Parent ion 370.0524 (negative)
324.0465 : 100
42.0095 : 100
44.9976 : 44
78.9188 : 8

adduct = [M+HCOO]-
formula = C12H16BrN5O
smiles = CCCn1nnnc1NCc1cc(Br)ccc1OC
instrument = Orbitrap ID-X, MSn scans merged into one pseudo-MS2
collision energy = merged NCE 15/20/40/60
